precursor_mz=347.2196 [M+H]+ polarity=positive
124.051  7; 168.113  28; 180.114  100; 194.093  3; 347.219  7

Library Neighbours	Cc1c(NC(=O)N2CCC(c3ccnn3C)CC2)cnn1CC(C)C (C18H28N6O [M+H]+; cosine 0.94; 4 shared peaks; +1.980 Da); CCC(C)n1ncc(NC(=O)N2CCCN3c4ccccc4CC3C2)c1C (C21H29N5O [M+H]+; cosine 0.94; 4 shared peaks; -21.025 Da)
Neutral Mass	346.2117
Candidate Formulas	C17H26N6O2 (+1.7 ppm), C15H31N4O3P (-3.0 ppm), C16H31ClN4O2 (-3.6 ppm), C15H25F3N6 (+8.8 ppm), C17H31FN2O2S (+9.5 ppm); 29 CHNOPSFCl formulas within 10 ppm
Formula	C17H26N6O2
Precursor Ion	C17H27N6O2+
Smiles	CCC(C)n1nc(NC(=O)N2CCC(c3nc(C)no3)CC2)cc1C
Instrument	Bruker timsTOF Pro 2
Collision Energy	20 eV
Ccs	192.7
